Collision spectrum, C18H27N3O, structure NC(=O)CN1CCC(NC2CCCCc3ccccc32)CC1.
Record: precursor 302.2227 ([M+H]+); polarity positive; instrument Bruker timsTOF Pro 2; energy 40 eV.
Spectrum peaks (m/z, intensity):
(145.1016,100) "C11H13+"
(117.0702,33) "C9H9+"
(96.0811,14) "C6H10N+"
(91.0545,13) "C7H7+"
(141.1025,10) "C7H13N2O+"
(130.0780,9) "C10H10+"
(105.0704,8) "C8H9+"
(143.0859,6) "C11H11+"
(84.0814,5) "C5H10N+"
(87.0561,5) "C3H7N2O+"
(115.0548,3) "C9H7+"
(116.0620,2) "C9H8+"
(158.1289,2) "C7H16N3O+"
(129.0700,2) "C10H9+"
CCS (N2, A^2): 171.5
